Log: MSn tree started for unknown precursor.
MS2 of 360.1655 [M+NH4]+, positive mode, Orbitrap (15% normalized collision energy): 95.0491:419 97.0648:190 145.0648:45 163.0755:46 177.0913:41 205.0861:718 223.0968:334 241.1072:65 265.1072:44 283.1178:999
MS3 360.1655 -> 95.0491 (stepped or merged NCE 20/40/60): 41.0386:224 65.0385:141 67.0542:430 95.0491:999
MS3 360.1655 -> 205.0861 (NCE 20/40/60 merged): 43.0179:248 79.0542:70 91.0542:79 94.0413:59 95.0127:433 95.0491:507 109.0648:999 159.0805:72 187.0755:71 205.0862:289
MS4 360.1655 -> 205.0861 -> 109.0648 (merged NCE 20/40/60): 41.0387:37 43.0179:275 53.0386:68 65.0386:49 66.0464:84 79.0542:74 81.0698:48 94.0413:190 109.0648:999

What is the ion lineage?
C16H26NO8+ -(C10H19NO7)-> C6H7O+
C16H26NO8+ -(C4H13NO5)-> C12H13O3+ -(C5H4O2)-> C7H9O+
formula: C16H22O8
smiles: CC(=O)OC(C)C(C=CC(O)C(O)C1CC=CC(=O)O1)OC(C)=O
name: 6-(1,2-Dihydroxy-5,6-diacetoxy-3-heptenyl)-5,6-dihydro-2H-pyran-2-one
main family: Lamiaceae
